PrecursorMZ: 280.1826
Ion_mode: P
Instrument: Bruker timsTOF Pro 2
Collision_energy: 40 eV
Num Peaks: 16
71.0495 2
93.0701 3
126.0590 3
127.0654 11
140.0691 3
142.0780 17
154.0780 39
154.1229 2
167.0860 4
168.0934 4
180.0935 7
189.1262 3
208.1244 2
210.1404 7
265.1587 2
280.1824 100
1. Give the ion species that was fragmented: [M+H]+
2. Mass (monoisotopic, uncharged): 279.1747
3. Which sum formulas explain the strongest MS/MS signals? 154.0780 C7H9FN3+, 142.0780 C6H9FN3+, 127.0654 C6H8FN2+
4. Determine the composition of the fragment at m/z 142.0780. C6H9FN3+
5. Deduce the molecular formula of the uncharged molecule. C15H22FN3O
6. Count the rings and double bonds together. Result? 6
7. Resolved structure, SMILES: CCc1ncnc(N2CCC(C3CCCO3)CC2)c1F
